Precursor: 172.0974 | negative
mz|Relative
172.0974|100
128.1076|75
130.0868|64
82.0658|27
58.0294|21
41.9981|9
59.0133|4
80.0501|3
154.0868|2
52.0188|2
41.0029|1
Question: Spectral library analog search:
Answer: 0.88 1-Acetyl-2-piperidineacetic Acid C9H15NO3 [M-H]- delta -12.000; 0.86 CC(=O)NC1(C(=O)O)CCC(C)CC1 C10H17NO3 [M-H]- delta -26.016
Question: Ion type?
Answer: [M-H]-
Question: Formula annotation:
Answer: C8H15NO3
Question: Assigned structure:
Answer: C(CCNC(C)=O)CCC(=O)O
Question: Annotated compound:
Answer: 6-Acetamidohexanoic acid
Question: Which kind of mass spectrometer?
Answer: Orbitrap ID-X, MSn scans merged into one pseudo-MS2
Question: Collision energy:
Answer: NCE 20/30/40/60 merged
